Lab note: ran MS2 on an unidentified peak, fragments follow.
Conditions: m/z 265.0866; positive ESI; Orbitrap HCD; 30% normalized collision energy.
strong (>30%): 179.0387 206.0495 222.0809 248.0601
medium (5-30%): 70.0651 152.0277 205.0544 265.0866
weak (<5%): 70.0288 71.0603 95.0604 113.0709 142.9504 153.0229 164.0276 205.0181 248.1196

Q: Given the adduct [M+H]+, what is the neutral mass? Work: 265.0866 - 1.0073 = 264.0793 Da.
Within 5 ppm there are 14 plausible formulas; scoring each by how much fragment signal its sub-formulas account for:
C10H12N6OS 0.0 ppm, 100%
C10H18ClN2O2P -0.4 ppm, 98%
C11H18Cl2N2O -1.1 ppm, 96%
C9H14ClFN4O2 +1.5 ppm, 98%
C8H14FN4O3P +2.2 ppm, 48%
The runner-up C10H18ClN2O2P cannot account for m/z 164.0276, which C10H12N6OS explains as C7H6N3S+.
Fragment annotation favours C10H12N6OS, with a 0.0 ppm error and RDBE of 8.
With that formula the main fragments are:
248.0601 C10H10N5OS+, loss of ammonia (H3N)
222.0809 C9H12N5S+, loss of isocyanic acid (CHNO)
206.0495 C8H8N5S+, loss of C2H5NO
205.0544 C9H9N4S+, loss of CH4N2O
179.0387 C7H7N4S+, loss of C3H6N2O
71.0603 C3H7N2+, loss of C7H6N4OS
70.0651 C4H8N+, loss of C6H5N5OS
Structural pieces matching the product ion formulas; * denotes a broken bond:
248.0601 *C(=O)N1CCN(c2ncnc3scnc23)CC1
222.0809 *N1CCN(c2ncnc3scnc23)CC1
205.0544 *CCN(CC*)c1ncnc2scnc12
Conclusion: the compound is NC(=O)N1CCN(c2ncnc3scnc23)CC1, formula C10H12N6OS.
Alternative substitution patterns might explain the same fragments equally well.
